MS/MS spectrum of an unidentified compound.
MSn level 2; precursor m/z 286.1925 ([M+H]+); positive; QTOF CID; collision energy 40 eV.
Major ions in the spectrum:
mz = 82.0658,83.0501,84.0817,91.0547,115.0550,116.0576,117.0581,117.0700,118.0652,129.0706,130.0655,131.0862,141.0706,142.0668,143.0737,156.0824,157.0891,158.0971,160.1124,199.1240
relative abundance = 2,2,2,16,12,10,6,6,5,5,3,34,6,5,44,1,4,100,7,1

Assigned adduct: [M+H]+. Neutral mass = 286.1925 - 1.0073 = 285.1852 Da.
Even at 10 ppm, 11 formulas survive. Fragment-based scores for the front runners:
C17H23N3O +3.9 ppm, 96%
C7H21F2N9O +5.3 ppm, 61%
C10H20FN9 +9.3 ppm, 86%
m/z 83.0501 -> C5H7O+ (from C17H23N3O); no match within C10H20FN9.
Fragment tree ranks C17H23N3O first (+3.9 ppm, RDBE 8).
Going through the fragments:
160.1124 C11H14N+, loss of C6H10N2O
158.0971 C11H12N+, loss of C6H12N2O
143.0737 C10H9N+, loss of C7H15N2O
131.0862 C10H11+, loss of C7H13N3O
117.0581 C8H7N+, loss of C9H17N2O
115.0550 C9H7+, loss of C8H17N3O
91.0547 C7H7+, loss of C10H17N3O; benzyl/tropylium
Proposed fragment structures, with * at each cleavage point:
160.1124 *Cc1ccccc1C(C)(C)C#N
158.0971 *Cc1ccccc1C(C)(C)C#N
143.0737 *c1ccccc1C(C)(C)C#N
131.0862 *Cc1ccccc1C(*)(C)C
Record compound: (3S,4S)-1-{[2-(1-cyano-1-methylethyl)phenyl]methyl}-4-methylpyrrolidine-3-carboxamide [C17H23N3O] CC(C)(C#N)c1ccccc1CN1CC(C)C(C(N)=O)C1
